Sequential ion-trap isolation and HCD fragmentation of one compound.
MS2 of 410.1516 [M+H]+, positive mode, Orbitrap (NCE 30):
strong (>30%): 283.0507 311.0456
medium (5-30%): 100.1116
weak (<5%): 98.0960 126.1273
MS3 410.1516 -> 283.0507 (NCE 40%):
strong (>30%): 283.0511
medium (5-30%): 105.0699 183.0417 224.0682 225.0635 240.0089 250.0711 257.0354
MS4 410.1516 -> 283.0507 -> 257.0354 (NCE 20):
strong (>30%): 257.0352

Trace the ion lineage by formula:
C20H23F3N3OS+ -(C7H13NO)-> C13H10F3N2S+ -(C2H2)-> C11H8F3N2S+
Which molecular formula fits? C20H22F3N3OS. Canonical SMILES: CC1CCCN(C(=O)C(C)Sc2nc(-c3ccccc3)cc(C(F)(F)F)n2)C1. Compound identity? 1-(3-methylpiperidin-1-yl)-2-{[4-phenyl-6-(trifluoromethyl)pyrimidin-2-yl]sulfanyl}propan-1-one.
